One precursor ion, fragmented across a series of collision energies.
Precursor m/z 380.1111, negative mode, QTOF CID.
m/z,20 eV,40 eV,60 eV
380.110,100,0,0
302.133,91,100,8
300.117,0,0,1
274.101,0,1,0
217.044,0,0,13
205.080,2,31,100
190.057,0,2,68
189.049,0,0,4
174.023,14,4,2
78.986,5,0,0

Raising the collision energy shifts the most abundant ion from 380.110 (C17H22N3O3S2-) to 205.080 (C11H13N2S-).
Adduct: [M-H]-
Fragments: 302.133 C16H20N3OS-; 217.044 C11H9N2OS-; 205.080 C11H13N2S-; 174.023 C6H8NO3S-
Formula: C17H23N3O3S2
Smiles: CC(C)(C)c1nc2ccc(NC(=O)C3CCCN3S(C)(=O)=O)cc2s1
Name: N-(2-tert-butyl-1,3-benzothiazol-6-yl)-1-methanesulfonylpyrrolidine-2-carboxamide
